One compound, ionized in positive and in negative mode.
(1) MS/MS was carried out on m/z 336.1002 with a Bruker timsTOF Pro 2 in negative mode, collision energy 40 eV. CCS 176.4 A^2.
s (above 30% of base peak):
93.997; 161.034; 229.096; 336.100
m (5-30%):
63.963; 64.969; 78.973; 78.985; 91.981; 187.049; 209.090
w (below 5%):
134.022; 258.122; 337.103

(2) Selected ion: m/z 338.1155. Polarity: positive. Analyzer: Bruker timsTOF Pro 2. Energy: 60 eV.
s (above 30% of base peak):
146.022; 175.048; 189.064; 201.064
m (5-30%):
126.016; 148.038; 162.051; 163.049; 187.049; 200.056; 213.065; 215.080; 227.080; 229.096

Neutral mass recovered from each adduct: 337.1075 from 336.1002 as [M-H]-, 337.1082 from 338.1155 as [M+H]+.
{"formula": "C13H18F3N3O2S", "fragments": "from the [M-H]- precursor, 229.096 C11H12F3N2-; 161.034 C6H4F3N2-; 93.997 CH4NO2S-; 91.981 CH2NO2S-; 78.985 CH3O2S-", "smiles": "C1CCC(CNS(C)(=O)=O)CN1c1cc(C(F)(F)F)ccn1"}
